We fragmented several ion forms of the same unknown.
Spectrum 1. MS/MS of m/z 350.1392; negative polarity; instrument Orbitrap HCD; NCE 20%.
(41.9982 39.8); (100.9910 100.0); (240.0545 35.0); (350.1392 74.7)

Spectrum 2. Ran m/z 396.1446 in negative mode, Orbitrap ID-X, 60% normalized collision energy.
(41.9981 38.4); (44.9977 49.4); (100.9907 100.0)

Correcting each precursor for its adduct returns 351.1465 from 350.1392 as [M-H]-; 351.1464 from 396.1446 as [M+HCOO]-.
Formula	C16H22ClN5O2
Fragments	from the [M-H]- precursor, 240.0545 C10H11ClN3O2-, 100.9910 C3H2ClN2-, 41.9982 CNO-
Smiles	Cc1cc(CC(=O)NC2CC(Cn3cc(Cl)cn3)CC2O)n(C)n1
